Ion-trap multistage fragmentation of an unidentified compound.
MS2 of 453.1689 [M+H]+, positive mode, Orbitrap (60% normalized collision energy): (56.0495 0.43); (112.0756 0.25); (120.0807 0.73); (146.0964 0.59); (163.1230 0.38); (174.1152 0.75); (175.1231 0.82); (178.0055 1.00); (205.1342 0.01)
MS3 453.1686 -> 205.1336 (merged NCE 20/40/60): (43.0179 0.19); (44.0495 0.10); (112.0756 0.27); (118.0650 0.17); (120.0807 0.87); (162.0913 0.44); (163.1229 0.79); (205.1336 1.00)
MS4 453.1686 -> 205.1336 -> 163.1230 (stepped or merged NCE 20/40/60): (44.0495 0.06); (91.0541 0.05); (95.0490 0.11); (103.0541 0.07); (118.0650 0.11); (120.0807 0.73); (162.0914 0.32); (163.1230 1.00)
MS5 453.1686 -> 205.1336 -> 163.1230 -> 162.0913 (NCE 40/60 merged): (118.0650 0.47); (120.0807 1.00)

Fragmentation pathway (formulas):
C24H26ClN4O3+ -(C12H9ClN2O2)-> C12H17N2O+ -(C2H2O)-> C10H15N2+
Which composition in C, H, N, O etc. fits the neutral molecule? C24H25ClN4O3. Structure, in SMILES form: o1nc(-c2ccccc2Cl)c(C(=O)NCc2ccccc2N2CCN(C(C)=O)CC2)c1C.
